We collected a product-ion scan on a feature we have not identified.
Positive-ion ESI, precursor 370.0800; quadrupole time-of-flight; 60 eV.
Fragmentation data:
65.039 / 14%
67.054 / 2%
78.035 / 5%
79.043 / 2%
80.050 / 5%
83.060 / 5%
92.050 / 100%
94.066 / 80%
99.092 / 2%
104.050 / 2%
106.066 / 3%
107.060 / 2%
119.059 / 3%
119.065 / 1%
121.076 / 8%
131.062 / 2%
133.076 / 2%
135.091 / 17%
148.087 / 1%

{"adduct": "[M+H]+", "precursor_ion": "C16H18ClFN3O2S+", "formula": "C16H17ClFN3O2S", "name": "1-(2-chloro-5-fluorobenzenesulfonyl)-4-[(pyridin-3-yl)methyl]piperazine", "smiles": "O=S(=O)(c1cc(F)ccc1Cl)N1CCN(Cc2cccnc2)CC1"}
